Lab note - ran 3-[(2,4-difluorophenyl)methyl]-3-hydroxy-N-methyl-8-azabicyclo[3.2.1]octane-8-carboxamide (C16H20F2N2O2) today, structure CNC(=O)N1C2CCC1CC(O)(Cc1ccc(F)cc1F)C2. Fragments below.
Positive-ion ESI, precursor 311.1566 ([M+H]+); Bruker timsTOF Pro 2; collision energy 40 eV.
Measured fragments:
67.0546 0.03 C5H7+, 79.0544 0.13 C6H7+, 84.0810 0.10 C5H10N+, 105.0706 0.06, 127.0361 1.00 C7H5F2+, 141.0520 0.07 C8H7F2+, 153.0518 0.08 C9H7F2+, 171.0613 0.04 C9H9F2O+, 177.0514 0.04 C11H7F2+, 191.0670 0.09 C12H9F2+, 219.0984 0.05 C14H13F2+, 254.1351 0.23 C14H18F2NO+
CCS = 170.8
